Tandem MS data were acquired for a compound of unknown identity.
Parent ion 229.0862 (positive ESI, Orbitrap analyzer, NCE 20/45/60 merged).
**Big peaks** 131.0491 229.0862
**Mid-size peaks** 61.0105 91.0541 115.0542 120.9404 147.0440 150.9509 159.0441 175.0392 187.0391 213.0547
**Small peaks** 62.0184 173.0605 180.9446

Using [M+H-H2O]+, the arithmetic 229.0862 + 17.0033 gives 246.0895 Da for M.
The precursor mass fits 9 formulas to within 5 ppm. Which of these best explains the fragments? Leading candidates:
C6H16ClFN4O3 0.0 ppm, 48%
C14H14O4 +1.1 ppm, 72%
C12H16F2OS +2.0 ppm, 50%
Checked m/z 131.0491 again - fits C9H7O+ under C14H14O4, nothing fits under C12H16F2OS.
Highest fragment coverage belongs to C14H14O4, which deviates by +1.1 ppm and has RDBE 8.
Fragment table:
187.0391 C11H7O3+, loss of C3H6
175.0392 C10H7O3+, loss of C4H6
159.0441 C10H7O2+, loss of C4H6O
131.0491 C9H7O+, loss of C5H6O2
91.0541 C7H7+, loss of C7H6O3; benzyl/tropylium
Structural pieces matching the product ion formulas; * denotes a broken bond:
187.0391 *c1cc2oc(=O)ccc2cc1CC(*)O
175.0392 *Cc1cc2ccc(=O)oc2cc1O*
159.0441 *Cc1cc2ccc(=O)oc2cc1*
Which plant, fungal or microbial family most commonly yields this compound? Apiaceae
Answer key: Decursinol (C14H14O4); SMILES CC1(C)Oc2cc3oc(=O)ccc3cc2CC1O
